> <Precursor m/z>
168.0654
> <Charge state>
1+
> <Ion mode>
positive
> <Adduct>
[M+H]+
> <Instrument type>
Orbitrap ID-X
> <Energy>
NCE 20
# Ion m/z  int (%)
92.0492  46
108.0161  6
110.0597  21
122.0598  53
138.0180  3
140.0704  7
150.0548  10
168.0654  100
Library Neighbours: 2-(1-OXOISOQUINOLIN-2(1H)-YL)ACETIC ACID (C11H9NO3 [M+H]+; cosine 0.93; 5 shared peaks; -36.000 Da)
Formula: C8H9NO3
Fragments: 150.0548 C8H8NO2+; 140.0704 C7H10NO2+; 138.0180 C6H4NO3+; 122.0598 C7H8NO+; 110.0597 C6H8NO+; 92.0492 C6H6N+
Smiles: COc1cc(C)cnc1C(=O)O
